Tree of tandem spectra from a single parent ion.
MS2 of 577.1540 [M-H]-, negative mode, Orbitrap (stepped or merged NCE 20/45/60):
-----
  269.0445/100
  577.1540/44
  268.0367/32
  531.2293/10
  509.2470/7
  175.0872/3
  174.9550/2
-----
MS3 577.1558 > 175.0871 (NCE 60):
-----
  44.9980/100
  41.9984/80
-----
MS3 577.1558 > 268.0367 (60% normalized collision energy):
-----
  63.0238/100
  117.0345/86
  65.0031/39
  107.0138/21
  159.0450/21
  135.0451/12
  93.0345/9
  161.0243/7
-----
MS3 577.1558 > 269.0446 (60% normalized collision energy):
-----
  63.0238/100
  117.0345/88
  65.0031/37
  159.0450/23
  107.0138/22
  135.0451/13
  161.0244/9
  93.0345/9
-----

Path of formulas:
C27H29O14- -(C12H21O9)-> C15H8O5-
C27H29O14- -(C12H20O9)-> C15H9O5-
1. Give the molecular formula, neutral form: C27H30O14
2. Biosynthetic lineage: Shikimates and Phenylpropanoids / Flavonoids
3. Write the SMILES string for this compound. CC1OC(OC2C(Oc3cc(O)c4c(=O)cc(-c5ccc(O)cc5)oc4c3)OC(CO)C(O)C2O)C(O)C(O)C1O
4. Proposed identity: Rhoifolin
